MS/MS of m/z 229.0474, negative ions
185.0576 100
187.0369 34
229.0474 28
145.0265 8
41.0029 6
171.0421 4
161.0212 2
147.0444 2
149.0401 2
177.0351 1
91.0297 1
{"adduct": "[M-H]-", "formula": "C11H9F3O2", "smiles": "O=C(O)C1(c2cccc(C(F)(F)F)c2)CC1", "instrument": "Orbitrap ID-X", "collision_energy": "stepped or merged NCE 15/20/60"}
